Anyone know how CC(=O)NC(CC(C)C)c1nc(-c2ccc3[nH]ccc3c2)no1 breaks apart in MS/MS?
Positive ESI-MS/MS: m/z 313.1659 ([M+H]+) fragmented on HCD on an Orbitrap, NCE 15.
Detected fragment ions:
86.096  44 / 128.107  100 / 156.102  25 / 158.071  43 / 271.156  3
